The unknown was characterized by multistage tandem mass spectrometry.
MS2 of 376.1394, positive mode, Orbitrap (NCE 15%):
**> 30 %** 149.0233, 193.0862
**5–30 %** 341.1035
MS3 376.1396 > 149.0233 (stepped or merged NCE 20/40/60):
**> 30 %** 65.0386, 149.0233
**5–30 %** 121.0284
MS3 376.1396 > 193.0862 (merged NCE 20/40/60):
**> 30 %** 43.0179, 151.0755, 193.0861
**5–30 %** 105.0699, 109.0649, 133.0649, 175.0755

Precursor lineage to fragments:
C19H22NO7+ -(C11H17NO4)-> C8H5O3+
C19H22NO7+ -(C8H9NO4)-> C11H13O3+
adduct	[M+NH4]+
formula	C19H18O7
class	Organic oxygen compounds > Organooxygen compounds > Carbonyl compounds
smiles	CC(=O)c1cc(C(O)C(C)O)ccc1OC(=O)c1ccc2c(c1)OCO2
